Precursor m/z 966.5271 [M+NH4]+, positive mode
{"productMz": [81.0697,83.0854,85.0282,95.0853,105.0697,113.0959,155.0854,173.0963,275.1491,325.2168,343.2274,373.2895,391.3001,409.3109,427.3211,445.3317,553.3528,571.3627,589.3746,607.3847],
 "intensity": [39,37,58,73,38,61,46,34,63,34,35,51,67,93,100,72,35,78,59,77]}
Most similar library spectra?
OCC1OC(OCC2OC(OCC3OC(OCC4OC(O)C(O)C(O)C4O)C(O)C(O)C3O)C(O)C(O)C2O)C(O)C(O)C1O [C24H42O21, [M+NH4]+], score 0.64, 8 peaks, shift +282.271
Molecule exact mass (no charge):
948.4930
Proposed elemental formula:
C46H76O20
Main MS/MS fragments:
607.3847 C34H55O9+; 589.3746 C34H53O8+; 571.3627 C34H51O7+; 445.3317 C28H45O4+; 427.3211 C28H43O3+; 409.3109 C28H41O2+; 113.0959 C7H13O+; 95.0853 C7H11+
What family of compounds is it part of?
Lipids and lipid-like molecules > Steroids and steroid derivatives > Steroidal glycosides
Predicted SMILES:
CC(C)=C(C)CC(O)C(C)C1CCC2C3C4OC4C4(O)CC(OC5OC(CO)C(OC6OC(CO)C(OC7OC(CO)C(O)C(O)C7O)C(O)C6O)C(O)C5O)CC(O)C4(C)C3CCC12C
Which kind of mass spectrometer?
Orbitrap ID-X
CE:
merged NCE 15/20/60
